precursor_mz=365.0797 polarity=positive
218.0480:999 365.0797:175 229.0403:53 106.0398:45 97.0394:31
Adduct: [M+H]+
Formula: C19H13ClN4O2
Rdbe: 15
Smiles: O=C(O)c1cccc(Nc2c(-c3cccc(Cl)c3)nc3cnccn23)c1
Instrument: Orbitrap ID-X
Collision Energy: 45% (normalized)
